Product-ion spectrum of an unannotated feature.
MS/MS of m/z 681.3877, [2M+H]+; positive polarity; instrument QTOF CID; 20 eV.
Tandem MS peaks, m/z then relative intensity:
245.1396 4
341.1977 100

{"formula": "C19H24N4O2", "smiles": "Cc1nc(C(=O)NC2C=CC(CO)C2)nn1-c1ccccc1C(C)C"}
